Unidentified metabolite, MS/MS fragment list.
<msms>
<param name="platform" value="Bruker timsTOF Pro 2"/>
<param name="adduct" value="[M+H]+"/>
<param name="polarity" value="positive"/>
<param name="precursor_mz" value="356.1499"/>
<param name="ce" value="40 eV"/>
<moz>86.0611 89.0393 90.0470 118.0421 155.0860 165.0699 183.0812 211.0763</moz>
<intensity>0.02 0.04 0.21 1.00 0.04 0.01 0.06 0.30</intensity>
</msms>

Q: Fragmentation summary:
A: 211.0763 C14H11O2+, 183.0812 C13H11O+, 155.0860 C12H11+, 118.0421 C8H6O+, 90.0470 C7H6+, 89.0393 C7H5+
Q: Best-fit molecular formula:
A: C20H21NO5
Q: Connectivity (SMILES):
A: O=C(O)CC1COCCN1C(=O)c1ccc(COc2ccccc2)cc1
